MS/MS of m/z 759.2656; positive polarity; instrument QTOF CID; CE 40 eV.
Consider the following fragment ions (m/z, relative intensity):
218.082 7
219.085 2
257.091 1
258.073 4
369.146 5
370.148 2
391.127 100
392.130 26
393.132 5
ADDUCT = [2M+Na]+
FORMULA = C20H20N2O5
FRAGMENTS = 391.127 C20H20N2NaO5+, 218.082 C12H12NO3+
SMILES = CC1Oc2ccccc2N(CCC(=O)NC(C(=O)O)c2ccccc2)C1=O
